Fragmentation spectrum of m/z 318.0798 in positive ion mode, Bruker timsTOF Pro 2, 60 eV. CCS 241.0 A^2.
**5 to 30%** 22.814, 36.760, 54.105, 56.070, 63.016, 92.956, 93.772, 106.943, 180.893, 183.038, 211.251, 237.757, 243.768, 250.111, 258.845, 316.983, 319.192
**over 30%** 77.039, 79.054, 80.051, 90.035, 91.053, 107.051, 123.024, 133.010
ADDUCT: [M+H]+
NEUTRAL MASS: 317.0722
FORMULA: C16H15NO4S
SMILES: O=C(O)COc1cccc(NC(=O)C2CC2c2ccsc2)c1
